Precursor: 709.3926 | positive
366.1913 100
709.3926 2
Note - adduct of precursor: [2M+Na]+. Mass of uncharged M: 343.2008. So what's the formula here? C18H25N5O2. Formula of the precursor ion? C36H50N10NaO4+. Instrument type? Bruker timsTOF Pro 2. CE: 20 eV. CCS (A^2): 267.1.
